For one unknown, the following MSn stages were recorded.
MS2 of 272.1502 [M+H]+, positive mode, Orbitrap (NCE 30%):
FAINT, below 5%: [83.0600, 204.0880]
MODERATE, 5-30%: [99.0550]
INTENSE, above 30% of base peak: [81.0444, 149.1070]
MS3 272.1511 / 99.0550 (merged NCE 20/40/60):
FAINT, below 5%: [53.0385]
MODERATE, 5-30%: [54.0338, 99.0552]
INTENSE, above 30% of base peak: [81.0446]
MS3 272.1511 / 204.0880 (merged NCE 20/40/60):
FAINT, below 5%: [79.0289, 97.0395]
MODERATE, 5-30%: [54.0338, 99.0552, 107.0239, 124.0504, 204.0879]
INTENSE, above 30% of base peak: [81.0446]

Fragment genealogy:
C14H18N5O+, minus C5H8 gives C9H10N5O+
formula	C14H17N5O
smiles	O=C(NCc1ccn(C2CCCC2)n1)c1cncnc1
